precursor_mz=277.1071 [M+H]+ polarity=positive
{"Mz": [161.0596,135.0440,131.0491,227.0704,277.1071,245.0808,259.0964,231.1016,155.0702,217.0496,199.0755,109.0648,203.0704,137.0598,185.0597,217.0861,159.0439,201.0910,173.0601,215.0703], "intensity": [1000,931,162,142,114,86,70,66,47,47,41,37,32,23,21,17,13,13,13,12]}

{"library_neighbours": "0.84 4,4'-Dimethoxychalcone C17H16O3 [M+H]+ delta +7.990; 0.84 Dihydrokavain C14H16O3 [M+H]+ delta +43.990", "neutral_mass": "276.0998", "candidate_formulas": "C15H16O5 (+0.2 ppm), C8H16N6O3S (-2.3 ppm), C8H13F5N4O (-4.1 ppm); 16 CHNOPSFCl formulas within 5 ppm", "formula": "C15H16O5", "fragments": "161.0596 C10H9O2+, 135.0440 C8H7O2+, 131.0491 C9H7O+", "groups": "lactone; methoxy; benzene ring", "smiles": "COC1=CC(=O)OC(CCc2ccc3c(c2)OCO3)C1", "name": "Dihydromethysticin", "instrument": "Orbitrap ID-X", "collision_energy": "NCE 20%"}
